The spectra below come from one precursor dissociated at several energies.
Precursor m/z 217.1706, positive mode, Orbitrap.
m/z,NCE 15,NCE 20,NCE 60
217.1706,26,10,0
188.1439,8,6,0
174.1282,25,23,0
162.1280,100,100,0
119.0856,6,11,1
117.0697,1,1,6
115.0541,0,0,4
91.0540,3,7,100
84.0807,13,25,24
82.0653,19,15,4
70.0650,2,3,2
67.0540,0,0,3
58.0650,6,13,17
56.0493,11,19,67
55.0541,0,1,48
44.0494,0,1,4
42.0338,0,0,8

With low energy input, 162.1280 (C11H16N+) is the prominent product ion; with high energy input, 91.0540 (C7H7+) is.
1. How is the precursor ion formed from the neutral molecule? [M+H]+
2. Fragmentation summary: 174.1282 C12H16N+, 162.1280 C11H16N+, 119.0856 C9H11+, 91.0540 C7H7+, 84.0807 C5H10N+, 82.0653 C5H8N+, 58.0650 C3H8N+, 56.0493 C3H6N+
3. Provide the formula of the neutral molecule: C14H20N2
4. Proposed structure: N1CCC(NC2CC2c2ccccc2)CC1
5. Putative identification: GSK-LSD1
